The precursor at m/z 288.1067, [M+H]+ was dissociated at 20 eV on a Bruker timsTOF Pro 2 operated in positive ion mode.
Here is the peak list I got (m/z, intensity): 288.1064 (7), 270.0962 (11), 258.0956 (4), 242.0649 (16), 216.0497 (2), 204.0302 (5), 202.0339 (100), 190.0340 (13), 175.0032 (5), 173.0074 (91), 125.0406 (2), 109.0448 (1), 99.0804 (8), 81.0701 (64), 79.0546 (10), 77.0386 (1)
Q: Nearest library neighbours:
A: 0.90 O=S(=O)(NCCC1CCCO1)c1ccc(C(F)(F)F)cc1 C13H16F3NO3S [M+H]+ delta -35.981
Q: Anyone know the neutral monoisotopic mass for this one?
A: 287.0991
Q: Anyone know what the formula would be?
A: C13H18FNO3S
Q: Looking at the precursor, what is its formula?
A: C13H19FNO3S+
Q: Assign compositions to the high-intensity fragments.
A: 242.0649 C11H13FNO2S+, 202.0339 C8H9FNO2S+, 190.0340 C7H9FNO2S+, 173.0074 C7H6FO2S+, 81.0701 C6H9+
Q: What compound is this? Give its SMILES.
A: Cc1ccc(S(=O)(=O)NCCC2CCCO2)c(F)c1
